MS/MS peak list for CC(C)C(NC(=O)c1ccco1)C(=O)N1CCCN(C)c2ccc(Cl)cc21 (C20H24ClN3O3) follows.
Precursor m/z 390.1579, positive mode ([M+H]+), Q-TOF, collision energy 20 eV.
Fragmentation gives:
MID [5-30%]:
390.159 [C20H25ClN3O3+] 194.082 [C10H12NO3+]
HIGH [>30%]:
197.084 [C10H14ClN2+] 166.087 [C9H12NO2+]
CCS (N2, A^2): 189.8
